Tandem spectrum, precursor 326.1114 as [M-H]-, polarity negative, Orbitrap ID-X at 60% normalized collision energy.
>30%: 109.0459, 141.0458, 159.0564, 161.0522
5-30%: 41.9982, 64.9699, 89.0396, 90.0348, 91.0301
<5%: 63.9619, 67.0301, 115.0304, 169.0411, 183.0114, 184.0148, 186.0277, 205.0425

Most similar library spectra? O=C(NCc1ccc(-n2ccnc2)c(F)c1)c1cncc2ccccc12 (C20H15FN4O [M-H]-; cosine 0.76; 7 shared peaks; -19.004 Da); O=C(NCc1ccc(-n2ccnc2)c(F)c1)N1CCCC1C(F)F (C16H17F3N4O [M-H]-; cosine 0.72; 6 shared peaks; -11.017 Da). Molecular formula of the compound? C18H15F2N3O. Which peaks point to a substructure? 41.9982 = cyanate. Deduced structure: Cc1ccc(F)cc1C(=O)NCc1ccc(-n2ccnc2)c(F)c1.
